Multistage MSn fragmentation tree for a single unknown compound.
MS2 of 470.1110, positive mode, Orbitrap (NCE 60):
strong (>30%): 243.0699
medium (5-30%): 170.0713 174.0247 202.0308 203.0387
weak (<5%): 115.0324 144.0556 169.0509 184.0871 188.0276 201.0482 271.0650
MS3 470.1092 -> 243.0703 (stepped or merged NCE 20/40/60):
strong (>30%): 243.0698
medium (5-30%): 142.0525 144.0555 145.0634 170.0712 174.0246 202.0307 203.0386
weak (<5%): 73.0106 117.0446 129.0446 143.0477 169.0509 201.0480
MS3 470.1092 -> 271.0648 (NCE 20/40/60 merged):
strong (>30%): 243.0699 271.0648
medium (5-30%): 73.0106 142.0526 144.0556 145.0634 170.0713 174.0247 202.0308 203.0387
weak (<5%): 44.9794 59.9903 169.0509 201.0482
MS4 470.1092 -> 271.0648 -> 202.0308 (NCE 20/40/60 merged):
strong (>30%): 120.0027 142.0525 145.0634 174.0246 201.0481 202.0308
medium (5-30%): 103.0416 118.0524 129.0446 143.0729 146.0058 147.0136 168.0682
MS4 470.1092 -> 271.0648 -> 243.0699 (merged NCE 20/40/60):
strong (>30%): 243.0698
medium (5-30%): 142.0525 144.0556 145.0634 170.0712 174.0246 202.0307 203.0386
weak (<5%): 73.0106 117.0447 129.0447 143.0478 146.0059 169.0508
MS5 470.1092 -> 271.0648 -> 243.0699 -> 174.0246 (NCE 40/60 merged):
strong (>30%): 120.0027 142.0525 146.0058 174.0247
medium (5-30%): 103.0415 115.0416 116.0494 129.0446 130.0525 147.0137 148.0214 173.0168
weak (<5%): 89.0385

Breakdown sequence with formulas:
C25H20N5OS2+ -(C13H9NOS)-> C12H11N4S+
C25H20N5OS2+ -(C12H9NS)-> C13H11N4OS+ -(C4H5O)-> C9H6N4S+
C25H20N5OS2+ -(C12H9NS)-> C13H11N4OS+ -(CO)-> C12H11N4S+
Question: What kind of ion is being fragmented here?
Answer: [M+H]+
Question: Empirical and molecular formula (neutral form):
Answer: C25H19N5OS2
Question: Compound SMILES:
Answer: CCC(Sc1nnc2c(n1)[nH]c1ccccc12)C(=O)N1c2ccccc2Sc2ccccc21
Question: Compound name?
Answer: inauhzin
